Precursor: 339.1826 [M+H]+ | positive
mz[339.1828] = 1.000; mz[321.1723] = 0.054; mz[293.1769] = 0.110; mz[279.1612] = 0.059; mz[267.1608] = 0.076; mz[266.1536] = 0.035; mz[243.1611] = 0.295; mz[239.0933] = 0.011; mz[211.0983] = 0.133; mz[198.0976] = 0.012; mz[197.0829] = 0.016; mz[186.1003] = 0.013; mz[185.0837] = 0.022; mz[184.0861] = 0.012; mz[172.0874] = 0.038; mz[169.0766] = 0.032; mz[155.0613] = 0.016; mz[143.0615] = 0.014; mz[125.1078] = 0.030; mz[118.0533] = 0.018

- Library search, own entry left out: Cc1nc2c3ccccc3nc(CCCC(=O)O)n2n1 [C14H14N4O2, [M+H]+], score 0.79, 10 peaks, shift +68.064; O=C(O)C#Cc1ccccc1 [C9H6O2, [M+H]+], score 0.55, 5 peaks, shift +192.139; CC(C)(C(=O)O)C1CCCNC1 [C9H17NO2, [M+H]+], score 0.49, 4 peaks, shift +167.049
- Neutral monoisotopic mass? 338.1743
- Formulas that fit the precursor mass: C10H24FN8O2P (+2.8 ppm), C19H22N4O2 (+3.1 ppm), C11H27ClN8S (-4.3 ppm); 36 CHNOPSFCl formulas within 10 ppm
- Anyone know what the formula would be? C19H22N4O2
- For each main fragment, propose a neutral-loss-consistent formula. 321.1723 C19H21N4O+; 293.1769 C18H21N4+; 279.1612 C17H19N4+; 267.1608 C16H19N4+; 211.0983 C12H11N4+
- Predicted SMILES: O=C(O)CCCc1nc2ccccc2c2nc(C3CCCCC3)nn12
- Which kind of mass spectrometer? Bruker timsTOF Pro 2
- CE: stepped 20/40/60 eV
- Collision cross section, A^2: 182.5
